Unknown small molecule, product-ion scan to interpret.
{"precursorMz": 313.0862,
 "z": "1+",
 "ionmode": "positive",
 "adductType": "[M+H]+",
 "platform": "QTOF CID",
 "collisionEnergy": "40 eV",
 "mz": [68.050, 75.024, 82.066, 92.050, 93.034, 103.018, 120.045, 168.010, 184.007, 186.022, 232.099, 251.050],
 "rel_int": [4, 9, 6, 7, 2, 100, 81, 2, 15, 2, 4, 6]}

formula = C13H16N2O5S
smiles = NC(=O)c1ccc(S(=O)(=O)N2CCC(CC(=O)O)C2)cc1
name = 2-[1-(4-carbamoylbenzenesulfonyl)pyrrolidin-3-yl]acetic acid
